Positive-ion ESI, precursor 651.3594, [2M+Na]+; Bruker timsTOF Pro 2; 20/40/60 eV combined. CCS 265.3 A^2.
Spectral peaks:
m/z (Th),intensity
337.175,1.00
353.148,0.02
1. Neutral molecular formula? C16H22N6O
2. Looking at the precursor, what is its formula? C32H44N12NaO2+
3. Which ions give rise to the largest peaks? 337.175 C16H22N6NaO+
